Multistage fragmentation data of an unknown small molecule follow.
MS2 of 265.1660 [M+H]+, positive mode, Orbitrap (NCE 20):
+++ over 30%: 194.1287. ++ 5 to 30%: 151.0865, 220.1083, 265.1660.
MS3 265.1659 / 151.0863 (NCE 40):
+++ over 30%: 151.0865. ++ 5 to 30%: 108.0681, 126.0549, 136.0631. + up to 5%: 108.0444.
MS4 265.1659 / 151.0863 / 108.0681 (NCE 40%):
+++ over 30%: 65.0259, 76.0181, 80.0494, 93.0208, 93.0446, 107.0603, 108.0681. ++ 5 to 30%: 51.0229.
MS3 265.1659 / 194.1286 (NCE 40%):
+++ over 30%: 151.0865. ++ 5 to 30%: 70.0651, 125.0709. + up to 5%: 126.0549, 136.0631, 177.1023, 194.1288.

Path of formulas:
C13H21N4O2+, minus C5H10N2O gives C8H11N2O+, minus C2H3O gives C6H8N2+
C13H21N4O2+, minus C3H5NO gives C10H16N3O+
formula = C13H20N4O2
smiles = c1c(OC)ccnc1N1CCN(C(=O)NCC)CC1
